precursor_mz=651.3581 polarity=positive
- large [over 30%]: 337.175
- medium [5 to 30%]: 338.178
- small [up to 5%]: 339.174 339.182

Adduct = [2M+Na]+
Formula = C16H22N6O
Fragments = 337.175 C16H22N6NaO+
Rdbe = 9
Instrument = Bruker timsTOF Pro 2
Collision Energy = 40 eV
Ccs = 251.0
